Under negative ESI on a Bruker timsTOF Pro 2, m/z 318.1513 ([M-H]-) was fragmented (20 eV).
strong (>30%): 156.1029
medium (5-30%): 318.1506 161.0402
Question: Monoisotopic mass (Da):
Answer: 319.1584
Question: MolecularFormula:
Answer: C18H22FNO3
Question: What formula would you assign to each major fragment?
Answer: 156.1029 C8H14NO2-
Question: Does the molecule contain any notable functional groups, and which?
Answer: carboxylic acid, amide, benzene ring, piperidine, aryl fluoride
Question: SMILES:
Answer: O=C(O)CCC1CCCN(C(=O)CC=Cc2ccc(F)cc2)C1
Question: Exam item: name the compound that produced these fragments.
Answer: 3-{1-[4-(4-fluorophenyl)but-3-enoyl]piperidin-3-yl}propanoic acid
